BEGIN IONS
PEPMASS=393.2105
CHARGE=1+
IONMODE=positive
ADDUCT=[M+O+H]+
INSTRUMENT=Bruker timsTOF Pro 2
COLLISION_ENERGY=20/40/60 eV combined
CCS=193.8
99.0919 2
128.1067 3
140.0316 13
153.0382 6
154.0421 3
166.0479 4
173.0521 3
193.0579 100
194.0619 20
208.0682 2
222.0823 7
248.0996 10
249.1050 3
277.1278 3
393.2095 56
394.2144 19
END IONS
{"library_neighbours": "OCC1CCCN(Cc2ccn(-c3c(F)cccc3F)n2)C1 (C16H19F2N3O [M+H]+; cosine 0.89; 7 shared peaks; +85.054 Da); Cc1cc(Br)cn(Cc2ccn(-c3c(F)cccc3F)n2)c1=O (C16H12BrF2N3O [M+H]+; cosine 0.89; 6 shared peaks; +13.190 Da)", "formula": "C20H26F2N4O", "fragments": "248.0996 C13H12F2N3+; 222.0823 C11H10F2N3+; 193.0579 C10H7F2N2+", "smiles": "c1(CN2CCCN(C(=O)C(C)(C)C)CC2)ccn(-c2c(F)cccc2F)n1"}
